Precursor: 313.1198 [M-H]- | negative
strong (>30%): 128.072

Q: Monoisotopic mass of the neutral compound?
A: 314.1267
Q: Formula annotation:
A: C17H18N2O4
Q: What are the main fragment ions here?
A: 128.072 C6H10NO2-
Q: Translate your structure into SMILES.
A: O=C(O)C1CCCCN1C(=O)Cc1coc(-c2ccccc2)n1
Q: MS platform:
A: Bruker timsTOF Pro 2
Q: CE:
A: 40 eV
Q: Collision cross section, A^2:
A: 181.8
